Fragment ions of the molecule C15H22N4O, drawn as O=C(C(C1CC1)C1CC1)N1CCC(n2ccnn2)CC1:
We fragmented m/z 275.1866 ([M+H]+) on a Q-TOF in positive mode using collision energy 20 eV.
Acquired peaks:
206.1544 100 C13H20NO+
95.0863 82 C7H11+
275.1874 68 C15H23N4O+
84.0816 60 C5H10N+
151.0878 49
97.0402 47
153.1140 40 C7H13N4+
164.1079 27 C10H14NO+
123.0811 25 C8H11O+
192.1386 16 C12H18NO+
179.0933 14 C8H11N4O+
110.0607 14 C6H8NO+
123.0556 13
109.1018 12
152.1076 9 C9H14NO+
178.1235 7 C11H16NO+
67.0551 7 C5H7+
136.1126 6 C9H14N+
166.1230 5 C10H16NO+
150.0921 4 C9H12NO+
CCS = 161.8
